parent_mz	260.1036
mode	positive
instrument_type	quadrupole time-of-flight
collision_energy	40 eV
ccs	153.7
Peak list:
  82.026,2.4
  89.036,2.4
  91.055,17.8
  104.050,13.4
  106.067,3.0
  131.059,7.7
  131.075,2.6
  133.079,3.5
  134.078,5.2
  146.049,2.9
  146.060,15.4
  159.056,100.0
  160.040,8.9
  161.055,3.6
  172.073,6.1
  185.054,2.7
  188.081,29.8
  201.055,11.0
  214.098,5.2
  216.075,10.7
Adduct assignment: [M+H]+
Determine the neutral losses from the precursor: CH2O2 (formic acid (or H2O + CO)) to 214.098
Write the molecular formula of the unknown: C13H13N3O3
Inferred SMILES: Cc1ccc(-c2noc(C3NC(=O)OC3C)n2)cc1
